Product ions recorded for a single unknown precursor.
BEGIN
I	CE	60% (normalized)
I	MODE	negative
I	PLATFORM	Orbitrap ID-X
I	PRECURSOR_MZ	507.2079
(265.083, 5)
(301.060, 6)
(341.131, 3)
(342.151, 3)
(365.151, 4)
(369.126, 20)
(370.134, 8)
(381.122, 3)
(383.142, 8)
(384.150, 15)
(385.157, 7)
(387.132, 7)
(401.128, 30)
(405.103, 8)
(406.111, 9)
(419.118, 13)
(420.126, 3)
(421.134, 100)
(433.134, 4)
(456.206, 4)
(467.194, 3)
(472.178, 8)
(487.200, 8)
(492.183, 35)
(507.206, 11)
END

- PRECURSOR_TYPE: [M-H]-
- Losses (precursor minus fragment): CH3 (a methyl radical) to 492.183; FH (hydrogen fluoride) to 487.200
- Which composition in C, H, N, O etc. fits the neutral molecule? C24H31ClF2N6O2
- Which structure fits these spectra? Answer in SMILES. CC1CN(c2ncc(Cl)c(Nc3ccc4c(c3)n(CCC(C)(C)O)c(=O)n4C)n2)CC(C)C1(F)F
